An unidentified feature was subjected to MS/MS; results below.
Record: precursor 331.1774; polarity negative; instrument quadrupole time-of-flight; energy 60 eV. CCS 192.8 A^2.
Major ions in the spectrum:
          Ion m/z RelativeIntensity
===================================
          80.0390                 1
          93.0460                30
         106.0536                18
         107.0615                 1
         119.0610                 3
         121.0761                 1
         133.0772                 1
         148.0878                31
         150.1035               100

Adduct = [M-H]-
Formula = C17H24N4O3
Smiles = COCC(NC(=O)N1CCC(c2c[nH]cn2)CC1)c1ccc(C)o1
